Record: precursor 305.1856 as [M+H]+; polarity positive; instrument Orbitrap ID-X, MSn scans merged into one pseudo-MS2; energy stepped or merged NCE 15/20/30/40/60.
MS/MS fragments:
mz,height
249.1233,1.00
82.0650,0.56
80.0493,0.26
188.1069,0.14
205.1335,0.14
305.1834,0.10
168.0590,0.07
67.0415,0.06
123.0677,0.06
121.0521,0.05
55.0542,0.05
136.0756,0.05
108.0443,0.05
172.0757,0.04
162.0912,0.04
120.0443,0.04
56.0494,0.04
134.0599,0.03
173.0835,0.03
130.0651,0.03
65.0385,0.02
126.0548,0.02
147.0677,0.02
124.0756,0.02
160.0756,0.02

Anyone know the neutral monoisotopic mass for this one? 304.1787. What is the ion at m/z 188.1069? C12H14NO+. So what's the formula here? C17H24N2O3. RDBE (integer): 7. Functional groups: methoxy; aniline nitrogen; carbamate; benzene ring; piperazine; pyrrolidine. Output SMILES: COc1ccccc1N1CC2CC1CN2C(=O)OC(C)(C)C.
